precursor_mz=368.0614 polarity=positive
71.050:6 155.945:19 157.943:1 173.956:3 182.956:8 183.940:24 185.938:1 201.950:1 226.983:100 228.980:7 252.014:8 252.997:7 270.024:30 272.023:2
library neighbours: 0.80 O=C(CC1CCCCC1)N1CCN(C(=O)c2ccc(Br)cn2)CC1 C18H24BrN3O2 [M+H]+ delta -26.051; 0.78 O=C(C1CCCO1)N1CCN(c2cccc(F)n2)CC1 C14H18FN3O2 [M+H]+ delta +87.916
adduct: [M+H]+
neutral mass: 367.0532
formula: C15H18BrN3O3
smiles: O=C(c1ccc(Br)cn1)N1CCN(C(=O)C2CCCO2)CC1
instrument: Bruker timsTOF Pro 2
collision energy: 40 eV
ccs: 171.2
